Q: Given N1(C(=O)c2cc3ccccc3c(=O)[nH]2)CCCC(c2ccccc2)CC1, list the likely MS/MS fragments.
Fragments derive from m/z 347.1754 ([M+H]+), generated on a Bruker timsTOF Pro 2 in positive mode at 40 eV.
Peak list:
89.039=6,144.045=100,162.056=8,172.040=20,176.144=2
Ion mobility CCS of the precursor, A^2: 183.8
